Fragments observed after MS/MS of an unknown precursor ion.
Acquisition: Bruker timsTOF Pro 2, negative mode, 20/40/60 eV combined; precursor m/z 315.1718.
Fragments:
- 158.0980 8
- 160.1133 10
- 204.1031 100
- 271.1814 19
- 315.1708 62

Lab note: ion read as [M-H]-, so M = 315.1718 + 1.0073 = 316.1791 Da.
Mass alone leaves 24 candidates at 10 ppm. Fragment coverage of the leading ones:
C9H26FN6O3P +0.9 ppm, 100%
C18H24N2O3 +1.2 ppm, 100%
C8H22F2N8O3 +2.5 ppm, 100%
C12H25N6O2P +4.5 ppm, 100%
C11H21FN8O2 +6.1 ppm, 100%
Coverage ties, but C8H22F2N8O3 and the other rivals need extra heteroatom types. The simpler C18H24N2O3 is right (+1.2 ppm; RDBE 8).
With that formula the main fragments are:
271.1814 C17H23N2O-, loss of carbon dioxide (CO2)
204.1031 C12H14NO2-, loss of C6H9NO
160.1133 C11H14N-, loss of C7H9NO3
158.0980 C11H12N-, loss of C7H11NO3
These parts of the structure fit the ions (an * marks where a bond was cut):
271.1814 *c1ccccc1C1CCN(C(=O)NCC2CC2C)CC1
204.1031 *N1CCC(c2ccccc2C(=O)O)CC1
160.1133 *c1ccccc1C1CCN(*)CC1
158.0980 *c1ccccc1C1CCN(*)CC1
ID: CC1CC1CNC(=O)N1CCC(c2ccccc2C(=O)O)CC1  FORMULA: C18H24N2O3
